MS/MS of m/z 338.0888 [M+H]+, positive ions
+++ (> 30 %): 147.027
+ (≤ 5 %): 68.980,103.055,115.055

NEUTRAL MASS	337.0806
CANDIDATE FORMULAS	C9H8F5N9 (-2.3 ppm), C16H19NO3S2 (+2.6 ppm), C9H22ClFN3O3PS (+6.9 ppm), C13H21ClNO5P (-9.1 ppm); 80 CHNOPSFCl formulas within 10 ppm
FORMULA	C16H19NO3S2
SMILES	CC1CCN(C(=O)Cc2csc3ccccc23)CCS1(=O)=O
NAME	4-[2-(1-benzothiophen-3-yl)acetyl]-7-methyl-1lambda6,4-thiazepane-1,1-dione
INSTRUMENT	Bruker timsTOF Pro 2
COLLISION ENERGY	60 eV
CCS	175.4
